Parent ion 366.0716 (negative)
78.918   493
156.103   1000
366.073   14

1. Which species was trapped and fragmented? [M-H]-
2. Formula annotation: C17H22BrNO3
3. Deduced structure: O=C(O)CCC1CCCN(C(=O)CCc2ccccc2Br)C1
4. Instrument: Bruker timsTOF Pro 2
5. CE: 40 eV
6. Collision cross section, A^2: 199.2
